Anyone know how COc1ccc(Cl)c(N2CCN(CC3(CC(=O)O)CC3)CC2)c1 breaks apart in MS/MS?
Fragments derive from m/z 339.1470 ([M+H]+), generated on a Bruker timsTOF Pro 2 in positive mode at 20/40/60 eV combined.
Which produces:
minor, 0-5% | 239.0950 [C12H16ClN2O+] / 148.0761 [C9H10NO+] / 196.0536 [C10H11ClNO+] / 150.0917 [C9H12NO+] / 224.0720 / 225.0796 [C11H14ClN2O+] / 168.0216 [C8H7ClNO+] / 169.0315
moderate, 5-30% | 227.0953 [C11H16ClN2O+] / 184.0531 [C9H11ClNO+] / 71.0499 [C4H7O+] / 149.0835
major, 30-100% | 339.1483 [C17H24ClN2O3+]
CCS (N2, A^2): 182.6
